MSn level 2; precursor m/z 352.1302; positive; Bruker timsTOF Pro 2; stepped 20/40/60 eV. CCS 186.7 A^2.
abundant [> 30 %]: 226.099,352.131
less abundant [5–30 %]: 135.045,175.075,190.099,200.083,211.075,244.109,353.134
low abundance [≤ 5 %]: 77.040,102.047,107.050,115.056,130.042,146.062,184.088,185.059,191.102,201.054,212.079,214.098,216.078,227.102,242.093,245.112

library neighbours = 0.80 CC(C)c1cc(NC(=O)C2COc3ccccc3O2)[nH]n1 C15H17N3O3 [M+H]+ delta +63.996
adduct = [M+H]+
neutral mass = 351.1219
candidate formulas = C19H17N3O4 (+2.9 ppm), C17H19F2N3OS (+3.5 ppm), C14H23FNO6P (-5.1 ppm), C11H22Cl2F3N5 (+7.1 ppm); 77 CHNOPSFCl formulas within 10 ppm
formula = C19H17N3O4
smiles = COc1ccccc1-c1cc(NC(=O)C2COc3ccccc3O2)[nH]n1
name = N-[3-(2-methoxyphenyl)-1H-pyrazol-5-yl]-2,3-dihydro-1,4-benzodioxine-2-carboxamide
